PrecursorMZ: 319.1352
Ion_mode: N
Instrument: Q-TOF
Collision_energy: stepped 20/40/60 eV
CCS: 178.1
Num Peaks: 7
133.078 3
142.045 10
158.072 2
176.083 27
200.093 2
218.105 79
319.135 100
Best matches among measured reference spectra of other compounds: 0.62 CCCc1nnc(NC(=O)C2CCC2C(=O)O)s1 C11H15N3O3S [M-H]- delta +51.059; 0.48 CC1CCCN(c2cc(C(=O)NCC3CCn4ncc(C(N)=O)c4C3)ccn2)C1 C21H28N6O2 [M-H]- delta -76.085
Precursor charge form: [M-H]-
Possible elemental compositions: C16H23F3OS (+1.0 ppm), C14H20N6OS (+1.7 ppm), C18H24O3S (-6.7 ppm); 40 CHNOPSFCl formulas within 10 ppm
Deduce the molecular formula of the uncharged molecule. C14H20N6OS
Deduce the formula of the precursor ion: C14H19N6OS-
Annotated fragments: 176.083 C9H10N3O-, 142.045 C5H8N3S-, 133.078 C8H9N2-
Which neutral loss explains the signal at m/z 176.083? C5H9N3S
Structure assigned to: 5-({[3-(propan-2-yl)-1,2,4-thiadiazol-5-yl]amino}methyl)-4H,5H,6H,7H-pyrazolo[1,5-a]pyridine-3-carboxamide
Putative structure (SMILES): CC(C)c1nsc(NCC2CCn3ncc(C(N)=O)c3C2)n1
